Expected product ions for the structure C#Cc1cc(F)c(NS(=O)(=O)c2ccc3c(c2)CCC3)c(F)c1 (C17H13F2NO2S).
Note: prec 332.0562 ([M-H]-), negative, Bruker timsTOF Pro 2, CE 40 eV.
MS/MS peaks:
strong (>30%): 131.0177 151.0239 152.0320 [C8H4F2N-] 248.0879 332.0559 [C17H12F2NO2S-]
medium (5-30%): 111.0113 [C8HN-] 133.0660 181.0330 [C9H9O2S-] 195.9872 [C8H3FNO2S-] 246.0716 264.0823 268.0944
CCS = 176.8
